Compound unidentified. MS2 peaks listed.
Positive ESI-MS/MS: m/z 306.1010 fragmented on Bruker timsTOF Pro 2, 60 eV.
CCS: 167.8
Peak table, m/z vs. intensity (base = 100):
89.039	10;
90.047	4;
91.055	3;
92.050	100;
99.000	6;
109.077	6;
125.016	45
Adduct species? [M+H]+. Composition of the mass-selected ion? C15H17ClN3O2+. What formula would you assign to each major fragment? 125.016 C7H6Cl+, 109.077 C6H9N2+, 99.000 C5H4Cl+, 92.050 C6H6N+, 90.047 C7H6+, 89.039 C7H5+. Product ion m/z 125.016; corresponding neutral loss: C8H11N3O2. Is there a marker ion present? 125.016 = chlorobenzyl, 91.055 = benzyl/tropylium. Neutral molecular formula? C15H16ClN3O2. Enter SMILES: c1ccnc(CNC(=O)NCc2c(Cl)cccc2OC)c1. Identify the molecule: 3-[(2-chloro-6-methoxyphenyl)methyl]-1-[(pyridin-2-yl)methyl]urea.
